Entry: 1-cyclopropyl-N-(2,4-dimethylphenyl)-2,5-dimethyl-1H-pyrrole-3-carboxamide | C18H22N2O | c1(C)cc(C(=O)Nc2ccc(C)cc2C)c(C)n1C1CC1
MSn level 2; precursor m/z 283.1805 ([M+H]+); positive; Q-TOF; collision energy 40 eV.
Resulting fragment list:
> 30 %: [136.113 / 162.092]
5–30 %: [94.066 / 95.074 / 120.045 / 120.082 / 121.053 / 121.089]
